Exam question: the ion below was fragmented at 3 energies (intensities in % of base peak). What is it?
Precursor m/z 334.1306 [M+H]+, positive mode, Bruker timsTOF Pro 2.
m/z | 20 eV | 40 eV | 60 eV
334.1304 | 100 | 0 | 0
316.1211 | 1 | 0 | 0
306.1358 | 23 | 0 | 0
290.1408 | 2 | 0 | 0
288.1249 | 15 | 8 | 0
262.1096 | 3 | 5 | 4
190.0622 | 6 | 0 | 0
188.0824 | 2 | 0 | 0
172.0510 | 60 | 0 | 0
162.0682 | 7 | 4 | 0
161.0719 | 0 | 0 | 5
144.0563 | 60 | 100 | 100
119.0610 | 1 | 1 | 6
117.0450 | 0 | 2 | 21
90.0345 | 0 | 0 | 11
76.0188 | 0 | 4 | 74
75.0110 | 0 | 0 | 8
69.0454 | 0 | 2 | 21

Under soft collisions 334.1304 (C18H16N5O2+) leads; under hard collisions 144.0563 (C8H6N3+) leads.
FRAGMENTS: 306.1358 C17H16N5O+; 288.1249 C17H14N5+; 172.0510 C9H6N3O+; 144.0563 C8H6N3+; 117.0450 C7H5N2+; 90.0345 C6H4N+; 76.0188 C5H2N+; 69.0454 C3H5N2+
FORMULA: C18H15N5O2
SMILES: CC1C(=O)Nc2ccccc2N1C(=O)c1cc(-n2cccn2)ccn1
